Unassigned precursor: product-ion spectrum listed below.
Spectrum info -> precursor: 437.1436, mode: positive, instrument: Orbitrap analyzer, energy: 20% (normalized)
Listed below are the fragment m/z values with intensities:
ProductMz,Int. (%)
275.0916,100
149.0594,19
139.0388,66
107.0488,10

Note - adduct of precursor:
[M+H]+
Anyone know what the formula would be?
C21H24O10
Identify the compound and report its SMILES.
O1c2cc(OC3OC(CO)C(O)C(O)C3O)cc(O)c2CC(O)C1c1ccc(O)cc1
